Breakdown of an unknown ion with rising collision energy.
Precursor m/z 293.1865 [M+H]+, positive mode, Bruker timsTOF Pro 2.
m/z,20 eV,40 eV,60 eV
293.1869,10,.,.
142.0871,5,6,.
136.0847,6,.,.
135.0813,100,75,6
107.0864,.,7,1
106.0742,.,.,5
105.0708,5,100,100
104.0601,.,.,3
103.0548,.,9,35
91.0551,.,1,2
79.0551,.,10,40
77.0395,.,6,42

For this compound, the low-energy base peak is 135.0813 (C9H11O+) and the high-energy base peak is 105.0708 (C8H9+).
FORMULA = C16H24N2O3
SMILES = COc1cc(C)ccc1CNC(=O)C1(CN)CCOCC1
